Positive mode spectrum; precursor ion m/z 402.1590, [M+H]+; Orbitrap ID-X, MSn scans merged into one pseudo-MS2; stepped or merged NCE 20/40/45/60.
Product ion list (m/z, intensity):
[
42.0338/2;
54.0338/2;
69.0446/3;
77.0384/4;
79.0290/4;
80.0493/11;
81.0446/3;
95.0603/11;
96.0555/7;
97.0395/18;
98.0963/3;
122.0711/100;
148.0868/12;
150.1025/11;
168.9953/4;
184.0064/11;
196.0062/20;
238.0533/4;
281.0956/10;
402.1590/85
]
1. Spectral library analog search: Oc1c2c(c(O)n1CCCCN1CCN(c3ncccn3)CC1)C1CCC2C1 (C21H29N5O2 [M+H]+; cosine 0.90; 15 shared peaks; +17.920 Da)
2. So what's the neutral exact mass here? 401.1522
3. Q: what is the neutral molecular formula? C19H23N5O3S
4. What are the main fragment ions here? 196.0062 C8H6NO3S+; 184.0064 C7H6NO3S+; 148.0868 C8H10N3+; 122.0711 C6H8N3+; 80.0493 C5H6N+
5. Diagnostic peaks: 77.0384 = phenyl
6. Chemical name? Ipsapirone
7. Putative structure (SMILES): O=C1c2ccccc2S(=O)(=O)N1CCCCN1CCN(c2ncccn2)CC1
